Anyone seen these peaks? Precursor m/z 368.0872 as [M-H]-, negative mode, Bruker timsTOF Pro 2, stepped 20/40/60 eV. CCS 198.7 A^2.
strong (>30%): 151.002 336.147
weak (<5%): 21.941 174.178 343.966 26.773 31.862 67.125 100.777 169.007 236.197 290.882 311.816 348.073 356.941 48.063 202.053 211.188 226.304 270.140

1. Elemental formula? C19H16FN3O2S
2. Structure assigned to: 5-fluoro-N-[2-oxo-1-(pyridin-3-yl)piperidin-3-yl]-1-benzothiophene-2-carboxamide
3. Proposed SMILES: O=C(NC1CCCN(c2cccnc2)C1=O)c1cc2cc(F)ccc2s1
